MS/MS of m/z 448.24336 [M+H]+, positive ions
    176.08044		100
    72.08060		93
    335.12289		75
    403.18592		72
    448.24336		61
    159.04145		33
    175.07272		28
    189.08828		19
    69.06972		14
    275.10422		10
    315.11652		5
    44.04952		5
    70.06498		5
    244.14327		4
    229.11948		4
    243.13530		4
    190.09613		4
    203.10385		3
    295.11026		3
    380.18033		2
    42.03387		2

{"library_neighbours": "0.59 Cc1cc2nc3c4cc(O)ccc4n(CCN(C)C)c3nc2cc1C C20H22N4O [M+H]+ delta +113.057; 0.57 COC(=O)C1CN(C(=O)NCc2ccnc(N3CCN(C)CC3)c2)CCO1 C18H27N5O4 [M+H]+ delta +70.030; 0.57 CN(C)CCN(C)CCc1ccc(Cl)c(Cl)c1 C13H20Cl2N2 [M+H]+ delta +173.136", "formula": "C22H28F3N7", "fragments": "403.18592 C20H22F3N6+; 335.12289 C15H14F3N6+; 315.11652 C15H13F2N6+; 72.08060 C4H10N+; 69.06972 C5H9+", "neutral_losses": "C2H7N (dimethylamine or ethylamine) to 403.18592", "groups": "tertiary amine; benzene ring; imidazole; pyrimidine; trifluoromethyl", "smiles": "c1cc(CNc2nc(NCCN(C)C)nc3c2ncn3C(C)C2CC2)cc(C(F)(F)F)c1", "instrument": "Orbitrap ID-X", "collision_energy": "merged NCE 20/30/60"}
